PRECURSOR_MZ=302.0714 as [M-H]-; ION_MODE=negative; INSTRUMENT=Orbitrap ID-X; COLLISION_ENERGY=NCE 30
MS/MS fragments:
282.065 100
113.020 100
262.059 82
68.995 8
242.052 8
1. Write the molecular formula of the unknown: C13H10F5N3
2. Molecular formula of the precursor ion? C13H9F5N3-
3. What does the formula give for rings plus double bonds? 8
4. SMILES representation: Cc1nc(NCc2c(F)cccc2F)cc(C(F)(F)F)n1
5. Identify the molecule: N-[(2,6-difluorophenyl)methyl]-2-methyl-6-(trifluoromethyl)pyrimidin-4-amine
